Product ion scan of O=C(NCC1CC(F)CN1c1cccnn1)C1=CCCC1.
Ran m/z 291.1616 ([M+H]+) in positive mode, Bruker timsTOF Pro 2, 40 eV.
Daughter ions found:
m/e|rel_int [%]|Annotation
67.055|8|C5H7+
82.065|4|C5H8N+
95.050|100|C6H7O+
160.087|44|C9H10N3+
180.094|73|C9H11FN3+
